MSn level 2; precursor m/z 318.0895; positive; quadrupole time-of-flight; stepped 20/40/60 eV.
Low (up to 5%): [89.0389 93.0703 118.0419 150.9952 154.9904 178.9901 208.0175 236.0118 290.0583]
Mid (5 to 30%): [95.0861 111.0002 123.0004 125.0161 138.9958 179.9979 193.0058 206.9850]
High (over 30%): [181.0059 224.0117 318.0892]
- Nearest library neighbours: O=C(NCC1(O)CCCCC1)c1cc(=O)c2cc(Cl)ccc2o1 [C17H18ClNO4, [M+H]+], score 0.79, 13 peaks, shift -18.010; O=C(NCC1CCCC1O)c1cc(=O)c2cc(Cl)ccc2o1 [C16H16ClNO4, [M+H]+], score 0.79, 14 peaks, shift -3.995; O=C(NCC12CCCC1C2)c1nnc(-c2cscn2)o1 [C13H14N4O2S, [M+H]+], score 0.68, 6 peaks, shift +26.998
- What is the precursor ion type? [M+H]+
- Possible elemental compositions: C17H16ClNO3 (+1.1 ppm), C15H12FN3O4 (+3.3 ppm), C11H17ClN5O2P (+4.4 ppm), C16H13F2N3S (+7.6 ppm), C10H15N5O5S (+8.9 ppm); 62 CHNOPSFCl formulas within 10 ppm
- Formula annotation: C17H16ClNO3
- What's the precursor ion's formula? C17H17ClNO3+
- MS2 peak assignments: 224.0117 C10H7ClNO3+; 206.9850 C10H4ClO3+; 181.0059 C9H6ClO2+; 125.0161 C7H6Cl+; 95.0861 C7H11+
- Which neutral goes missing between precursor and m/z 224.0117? C7H10
- Annotated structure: O=C(NC(C1CC1)C1CC1)c1cc(=O)c2cc(Cl)ccc2o1
- Which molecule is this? 6-chloro-N-(dicyclopropylmethyl)-4-oxo-4H-chromene-2-carboxamide
